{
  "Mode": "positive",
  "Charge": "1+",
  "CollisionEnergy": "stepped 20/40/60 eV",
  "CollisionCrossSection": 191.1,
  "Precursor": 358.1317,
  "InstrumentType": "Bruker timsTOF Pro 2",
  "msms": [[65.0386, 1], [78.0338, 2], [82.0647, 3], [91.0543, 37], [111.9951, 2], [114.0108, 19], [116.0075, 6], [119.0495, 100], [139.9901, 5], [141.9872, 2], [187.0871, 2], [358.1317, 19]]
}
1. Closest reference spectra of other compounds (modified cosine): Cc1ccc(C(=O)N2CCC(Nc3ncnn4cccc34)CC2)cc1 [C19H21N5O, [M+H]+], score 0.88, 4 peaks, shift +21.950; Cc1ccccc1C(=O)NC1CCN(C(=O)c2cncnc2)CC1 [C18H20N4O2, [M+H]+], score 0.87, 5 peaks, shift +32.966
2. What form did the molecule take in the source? [M+H]+
3. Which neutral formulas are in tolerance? C19H20ClN3O2 (+0.1 ppm), C11H21ClF5N3O2 (+0.5 ppm), C12H19F4N5OS (-0.6 ppm), C12H22F2N3O5P (-5.9 ppm); 72 CHNOPSFCl formulas within 10 ppm
4. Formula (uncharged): C19H20ClN3O2
5. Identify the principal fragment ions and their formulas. 139.9901 C6H3ClNO+; 119.0495 C8H7O+; 114.0108 C5H5ClN+; 91.0543 C7H7+
6. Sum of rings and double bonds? 11
7. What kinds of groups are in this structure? amide, benzene ring, pyridine, piperidine, aryl chloride
8. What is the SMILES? n1ccc(C(=O)N2CCC(NC(=O)c3ccccc3C)CC2)c(Cl)c1
